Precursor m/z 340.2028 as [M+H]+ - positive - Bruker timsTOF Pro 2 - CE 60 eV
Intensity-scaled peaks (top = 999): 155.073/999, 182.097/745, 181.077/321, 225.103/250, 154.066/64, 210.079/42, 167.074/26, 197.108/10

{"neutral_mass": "339.1947", "precursor_ion": "C20H26N3O2+", "fragments": "182.097 C13H12N+, 181.077 C12H9N2+, 155.073 C11H9N+", "formula": "C20H25N3O2", "rdbe": "10", "groups": "alcohol; urea; benzene ring; pyridine", "smiles": "CC(NC(=O)N(C)CC1(CO)CC1)c1ccc(-c2ccncc2)cc1"}
